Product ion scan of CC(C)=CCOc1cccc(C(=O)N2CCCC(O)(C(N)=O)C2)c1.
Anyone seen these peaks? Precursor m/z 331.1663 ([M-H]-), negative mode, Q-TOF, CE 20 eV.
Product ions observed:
INTENSE (> 30 %): 263.104 [C13H15N2O4-] | MODERATE (5–30 %): 218.083 [C12H12NO3-], 245.094 [C13H13N2O3-], 331.166 [C18H23N2O4-]
Ion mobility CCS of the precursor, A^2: 180.4
